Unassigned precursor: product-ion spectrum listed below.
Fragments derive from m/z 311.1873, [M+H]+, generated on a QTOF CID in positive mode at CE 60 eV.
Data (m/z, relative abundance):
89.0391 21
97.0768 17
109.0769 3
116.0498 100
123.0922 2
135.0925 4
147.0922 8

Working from [M+H]+: M = 311.1873 - 1.0073 = 310.1800 Da.
Of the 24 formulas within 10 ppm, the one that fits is C18H22N4O (+2.1 ppm, RDBE 10).
Product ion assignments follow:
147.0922 C9H11N2+, loss of C9H12N2O
135.0925 C8H11N2+, loss of C10H12N2O
116.0498 C8H6N+, loss of C10H17N3O
109.0769 C6H9N2+, loss of C12H14N2O
97.0768 C5H9N2+, loss of C13H14N2O
89.0391 C7H5+, loss of C11H18N4O
The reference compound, [nH]1c(C2CC(OC)CN2Cc2ccc(C#N)cc2)nc(C)c1C, has the formula C18H22N4O.
